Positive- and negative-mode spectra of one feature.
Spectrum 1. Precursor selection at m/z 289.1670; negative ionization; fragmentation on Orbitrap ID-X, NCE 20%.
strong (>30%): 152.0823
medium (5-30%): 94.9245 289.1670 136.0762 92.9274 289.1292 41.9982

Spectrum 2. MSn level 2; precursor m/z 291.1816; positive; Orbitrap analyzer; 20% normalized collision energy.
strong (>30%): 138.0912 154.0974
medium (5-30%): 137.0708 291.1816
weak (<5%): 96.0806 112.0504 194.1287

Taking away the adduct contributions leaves 290.1743 from 289.1670 as [M-H]-, 290.1743 from 291.1816 as [M+H]+.
1. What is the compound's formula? C15H22N4O2
2. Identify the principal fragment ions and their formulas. from the [M-H]- precursor, 152.0823 C7H10N3O-; 136.0762 C8H10NO-; 41.9982 CNO-
3. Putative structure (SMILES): Cc1noc(C)c1C(C)(C)NC(=O)c1cnn(C(C)C)c1
